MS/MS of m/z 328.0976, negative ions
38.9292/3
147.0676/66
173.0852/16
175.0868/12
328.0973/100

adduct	[M-H]-
candidate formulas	C16H16ClN5O (+1.6 ppm), C15H21Cl2N3O (-3.9 ppm), C12H20N5O2PS (-8.1 ppm); 62 CHNOPSFCl formulas within 10 ppm
formula	C16H16ClN5O
precursor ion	C16H15ClN5O-
fragments	147.0676 C7H7N4-
groups	amide; nitrile; benzene ring; aryl chloride
name	2-chloro-N-{2-[(4-cyano-5,6-dimethylpyridazin-3-yl)amino]ethyl}benzamide
smiles	Cc1nnc(NCCNC(=O)c2ccccc2Cl)c(C#N)c1C
instrument	Bruker timsTOF Pro 2
collision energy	stepped 20/40/60 eV
ccs	189.2
